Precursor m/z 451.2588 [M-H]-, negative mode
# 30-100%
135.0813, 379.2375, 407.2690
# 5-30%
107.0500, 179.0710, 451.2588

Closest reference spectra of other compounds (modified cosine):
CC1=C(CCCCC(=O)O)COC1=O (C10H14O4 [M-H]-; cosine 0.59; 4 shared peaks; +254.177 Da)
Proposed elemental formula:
C27H36N2O4
What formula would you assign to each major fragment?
407.2690 C26H35N2O2-; 379.2375 C24H31N2O2-; 179.0710 C10H11O3-; 135.0813 C9H11O-; 107.0500 C7H7O-
Likely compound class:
Organoheterocyclic compounds > Piperidines > Phenylpiperidines
Biosynthetic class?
Terpenoids > Diterpenoids
Canonical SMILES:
CC(C)CC(NC(=O)Cc1ccc(C(=O)O)c(OCC)c1)c1ccccc1N1CCCCC1
Q: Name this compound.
Repaglinide
Instrument:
Orbitrap ID-X
Collision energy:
NCE 20
